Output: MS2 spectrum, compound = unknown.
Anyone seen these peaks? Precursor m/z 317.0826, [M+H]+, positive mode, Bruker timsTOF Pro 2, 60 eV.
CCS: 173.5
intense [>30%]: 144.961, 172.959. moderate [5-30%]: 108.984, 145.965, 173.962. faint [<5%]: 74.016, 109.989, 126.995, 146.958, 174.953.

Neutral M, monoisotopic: 316.0745
Give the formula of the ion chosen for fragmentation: C14H19Cl2N2O2+
What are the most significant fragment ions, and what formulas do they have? 144.961 C6H3Cl2+; 108.984 C6H2Cl+
Assign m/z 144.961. C6H3Cl2+
To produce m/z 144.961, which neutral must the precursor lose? C8H16N2O2
Formula: C14H18Cl2N2O2
Count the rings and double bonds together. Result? 6
Present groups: amide; alcohol; tertiary amine; benzene ring; piperazine; aryl chloride
Report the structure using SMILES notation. C1CN(C(=O)c2ccc(Cl)cc2Cl)CCN1CC(C)O
